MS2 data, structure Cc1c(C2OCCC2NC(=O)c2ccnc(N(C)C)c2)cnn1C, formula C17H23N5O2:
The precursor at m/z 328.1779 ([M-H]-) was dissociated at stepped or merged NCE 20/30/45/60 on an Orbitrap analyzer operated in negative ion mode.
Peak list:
41.9982 (10, CNO-), 107.0614 (2, C6H7N2-), 163.0883 (6, C9H11N2O-), 164.0836 (5, C8H10N3O-), 174.0555 (6), 257.1404 (3, C14H17N4O-), 280.1573 (3, C16H18N5-), 298.1684 (27, C16H20N5O-), 328.1783 (100, C17H22N5O2-)
